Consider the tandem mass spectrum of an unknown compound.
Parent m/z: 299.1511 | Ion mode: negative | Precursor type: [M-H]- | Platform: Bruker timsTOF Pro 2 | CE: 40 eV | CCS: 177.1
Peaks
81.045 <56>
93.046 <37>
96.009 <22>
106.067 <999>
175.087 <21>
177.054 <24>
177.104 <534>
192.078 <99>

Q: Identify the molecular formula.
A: C16H20N4O2
Q: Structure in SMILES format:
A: Cc1ccc(NC(=O)CN(C)C(=O)Cn2ccnc2C)cc1
Q: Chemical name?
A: 2-[N-methyl-2-(2-methyl-1H-imidazol-1-yl)acetamido]-N-(4-methylphenyl)acetamide
